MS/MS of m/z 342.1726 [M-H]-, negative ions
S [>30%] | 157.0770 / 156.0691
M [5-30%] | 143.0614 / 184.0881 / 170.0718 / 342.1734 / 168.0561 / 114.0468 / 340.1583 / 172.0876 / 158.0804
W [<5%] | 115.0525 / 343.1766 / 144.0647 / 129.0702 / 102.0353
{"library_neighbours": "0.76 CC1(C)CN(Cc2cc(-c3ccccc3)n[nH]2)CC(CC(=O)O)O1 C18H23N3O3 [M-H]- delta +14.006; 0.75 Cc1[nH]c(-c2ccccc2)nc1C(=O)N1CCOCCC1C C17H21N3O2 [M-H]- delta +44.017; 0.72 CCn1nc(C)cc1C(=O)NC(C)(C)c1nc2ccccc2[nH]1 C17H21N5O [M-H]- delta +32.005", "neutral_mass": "343.1797", "candidate_formulas": "C21H21N5 (+0.5 ppm), C18H22FN5O (-2.8 ppm), C20H26ClN3 (-4.8 ppm), C10H27Cl2N9 (+9.4 ppm); 37 CHNOPSFCl formulas within 10 ppm", "formula": "C21H21N5", "smiles": "Cn1cc(CNCc2cc(-c3ccccc3)[nH]n2)c(-c2ccccc2)n1", "instrument": "Bruker timsTOF Pro 2", "collision_energy": "40 eV", "ccs": "190.5"}
